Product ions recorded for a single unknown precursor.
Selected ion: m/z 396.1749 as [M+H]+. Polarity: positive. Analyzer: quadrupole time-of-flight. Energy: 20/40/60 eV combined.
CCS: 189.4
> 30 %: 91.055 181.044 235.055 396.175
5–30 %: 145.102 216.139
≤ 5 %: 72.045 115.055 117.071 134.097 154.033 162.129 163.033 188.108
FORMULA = C22H25N3O2S
SMILES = Cc1sc2ncn(CCC(=O)NCC3(c4ccccc4)CCC3)c(=O)c2c1C
